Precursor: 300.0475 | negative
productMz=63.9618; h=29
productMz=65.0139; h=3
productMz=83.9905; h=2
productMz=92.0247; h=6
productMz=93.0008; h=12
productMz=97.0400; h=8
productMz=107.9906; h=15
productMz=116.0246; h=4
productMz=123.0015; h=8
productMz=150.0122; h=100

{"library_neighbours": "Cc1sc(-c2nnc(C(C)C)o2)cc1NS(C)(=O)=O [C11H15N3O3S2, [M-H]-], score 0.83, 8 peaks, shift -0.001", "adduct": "[M-H]-", "neutral_mass": "301.0555", "formula": "C11H15N3O3S2", "fragments": "150.0122 C6H4N3S-; 107.9906 C5H2NS-; 63.9618 O2S-", "name": "N-[5-(5-ETHYL-1,3,4-OXADIAZOL-2-YL)-2-METHYLTHIOPHEN-3-YL]ETHANE-1-SULFONAMIDE", "smiles": "O=S(=O)(CC)Nc1cc(-c2nnc(CC)o2)sc1C", "instrument": "Orbitrap ID-X", "collision_energy": "60% (normalized)"}
